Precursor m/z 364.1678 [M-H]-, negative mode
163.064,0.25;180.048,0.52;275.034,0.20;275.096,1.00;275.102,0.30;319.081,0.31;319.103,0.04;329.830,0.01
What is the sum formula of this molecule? C21H23N3O3. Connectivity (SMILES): O=C1COc2cc(NC(=O)C3CCCN(Cc4ccccc4)C3)ccc2N1. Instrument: Bruker timsTOF Pro 2. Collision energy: 20 eV. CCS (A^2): 221.3.
